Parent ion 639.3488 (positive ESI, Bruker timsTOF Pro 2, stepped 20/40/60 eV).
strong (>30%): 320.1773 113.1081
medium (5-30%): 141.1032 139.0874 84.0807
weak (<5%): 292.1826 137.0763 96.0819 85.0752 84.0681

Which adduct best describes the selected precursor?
[2M+H]+
Monoisotopic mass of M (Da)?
319.1696
Top-ranked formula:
C17H22FN3O2
What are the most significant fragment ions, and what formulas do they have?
320.1773 C17H23FN3O2+, 141.1032 C7H13N2O+, 137.0763 C9H10F+, 113.1081 C6H13N2+, 84.0807 C5H10N+
Enter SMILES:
Cc1cc(F)ccc1CCNC(=O)N1CCN(C2CC2)C(=O)C1
Name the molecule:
4-cyclopropyl-N-[2-(4-fluoro-2-methylphenyl)ethyl]-3-oxopiperazine-1-carboxamide
